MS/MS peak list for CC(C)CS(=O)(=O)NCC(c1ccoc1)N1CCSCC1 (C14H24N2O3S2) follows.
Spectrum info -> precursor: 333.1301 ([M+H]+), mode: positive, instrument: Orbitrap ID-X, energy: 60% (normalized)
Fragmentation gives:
41.0384 ... 0.10 <C3H5+>
44.0493 ... 0.03 <C2H6N+>
53.0383 ... 0.02 <C4H5+>
57.0696 ... 0.80 <C4H9+>
65.0382 ... 0.04 <C5H5+>
67.0413 ... 0.05 <C4H5N+>
67.0538 ... 0.17 <C5H7+>
68.0491 ... 0.24 <C4H6N+>
76.0212 ... 0.09 <C2H6NS+>
80.0490 ... 0.89 <C5H6N+>
81.0331 ... 0.15 <C5H5O+>
81.0568 ... 0.04 <C5H7N+>
82.0647 ... 0.69 <C5H8N+>
92.0490 ... 0.15 <C6H6N+>
96.0440 ... 0.03 <C5H6NO+>
104.0524 ... 0.31 <C4H10NS+>
107.0599 ... 0.07 <C6H7N2+>
108.0439 ... 0.07 <C6H6NO+>
109.0518 ... 1.00 <C6H7NO+>
110.0596 ... 0.60 <C6H8NO+>
